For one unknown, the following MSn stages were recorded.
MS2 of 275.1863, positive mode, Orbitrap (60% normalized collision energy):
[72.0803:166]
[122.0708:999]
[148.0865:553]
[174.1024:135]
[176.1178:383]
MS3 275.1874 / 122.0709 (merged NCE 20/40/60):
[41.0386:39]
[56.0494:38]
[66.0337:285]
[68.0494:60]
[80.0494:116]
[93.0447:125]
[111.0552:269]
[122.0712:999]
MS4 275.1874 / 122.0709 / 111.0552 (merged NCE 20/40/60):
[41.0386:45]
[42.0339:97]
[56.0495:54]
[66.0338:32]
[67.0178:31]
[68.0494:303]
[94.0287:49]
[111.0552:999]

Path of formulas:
C15H23N4O+, minus C9H15NO gives C6H8N3+
{"adduct": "[M+H]+", "formula": "C15H22N4O", "smiles": "Cc1ccnc(N2CCC(C(=O)N3CCCC3)CC2)n1"}
